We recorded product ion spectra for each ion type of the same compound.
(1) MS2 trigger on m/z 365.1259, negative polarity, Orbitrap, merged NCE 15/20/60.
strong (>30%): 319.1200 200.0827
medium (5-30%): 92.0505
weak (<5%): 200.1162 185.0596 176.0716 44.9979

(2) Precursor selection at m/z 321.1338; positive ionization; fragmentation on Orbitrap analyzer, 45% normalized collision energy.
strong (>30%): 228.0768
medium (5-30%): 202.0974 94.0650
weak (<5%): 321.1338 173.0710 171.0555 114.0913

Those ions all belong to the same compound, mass 320.1277 from 365.1259 as [M+HCOO]-, 320.1265 from 321.1338 as [M+H]+.
- What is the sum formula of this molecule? C18H16N4O2
- Key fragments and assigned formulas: from the [M+HCOO]- precursor, 319.1200 C18H15N4O2-; 200.0827 C11H10N3O-; 92.0505 C6H6N-
- SMILES: N(C(=O)Nc1ccccc1)c1cccc(-c2ccc(=O)n(C)n2)c1
